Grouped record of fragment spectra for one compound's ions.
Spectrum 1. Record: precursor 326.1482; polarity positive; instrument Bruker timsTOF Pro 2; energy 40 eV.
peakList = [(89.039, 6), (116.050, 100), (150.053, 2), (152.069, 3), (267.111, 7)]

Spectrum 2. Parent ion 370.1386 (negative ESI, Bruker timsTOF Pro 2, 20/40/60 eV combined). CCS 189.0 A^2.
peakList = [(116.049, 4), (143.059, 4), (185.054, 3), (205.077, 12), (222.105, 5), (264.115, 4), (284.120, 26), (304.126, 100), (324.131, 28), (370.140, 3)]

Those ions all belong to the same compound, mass 325.1409 from 326.1482 as [M+H]+, 325.1404 from 370.1386 as [M+HCOO]-.
Formula	C16H18F3N3O
Fragments	from the [M+H]+ precursor, 267.111 C14H14F3N2+; 152.069 C6H9F3N+
Smiles	CC(=O)NC1CCC(C(F)(F)F)N(Cc2cccc(C#N)c2)C1
